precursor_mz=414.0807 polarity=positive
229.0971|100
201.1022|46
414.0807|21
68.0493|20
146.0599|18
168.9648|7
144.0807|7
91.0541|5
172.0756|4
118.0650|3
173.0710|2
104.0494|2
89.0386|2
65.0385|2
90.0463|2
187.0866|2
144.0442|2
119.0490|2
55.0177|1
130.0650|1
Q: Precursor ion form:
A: [M+H]+
Q: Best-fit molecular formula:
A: C20H20BrN3O2
Q: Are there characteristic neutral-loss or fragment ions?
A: 91.0541 = benzyl/tropylium
Q: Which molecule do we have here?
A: N-[(4-BROMOPHENYL)METHYL]-3-(3,8-DIMETHYL-4-OXO-3,4-DIHYDROQUINAZOLIN-2-YL)PROPANAMIDE
Q: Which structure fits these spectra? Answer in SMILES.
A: Cc1cccc2c(=O)n(C)c(CCC(=O)NCc3ccc(Br)cc3)nc12
Q: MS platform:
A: Orbitrap ID-X, MSn scans merged into one pseudo-MS2
Q: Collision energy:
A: merged NCE 20/30/40/60
